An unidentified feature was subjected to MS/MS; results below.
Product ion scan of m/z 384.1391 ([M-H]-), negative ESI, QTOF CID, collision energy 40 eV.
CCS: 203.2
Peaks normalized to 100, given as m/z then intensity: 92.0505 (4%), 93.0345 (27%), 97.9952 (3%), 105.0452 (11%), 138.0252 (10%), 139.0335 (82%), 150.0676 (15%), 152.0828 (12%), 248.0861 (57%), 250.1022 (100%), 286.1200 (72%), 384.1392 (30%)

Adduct [M-H]- -> M = 384.1391 + 1.0073 = 385.1464 Da
Formula: C20H23N3O3S, +0.9 ppm, RDBE 11 (one of 102 candidates at 10 ppm).
Explained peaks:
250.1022 C12H16N3OS-, loss of C8H6O2
248.0861 C12H14N3OS-, loss of C8H8O2
139.0335 C6H7N2S-, loss of C14H15NO3
105.0452 C6H5N2-, loss of C14H17NO3S
97.9952 C3H2N2S-, loss of C17H20NO3
93.0345 C6H5O-, loss of C14H17N3O2S
92.0505 C6H6N-, loss of C14H16N2O3S
What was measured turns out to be O=C(Nc1nc(C2CC2)cs1)C1CCN(C(=O)COc2ccccc2)CC1, i.e. C20H23N3O3S.
